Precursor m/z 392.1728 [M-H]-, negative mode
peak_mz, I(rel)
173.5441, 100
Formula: C21H23N5O3
Rdbe: 13
Instrument: Orbitrap ID-X
Collision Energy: NCE 20/30/60 merged
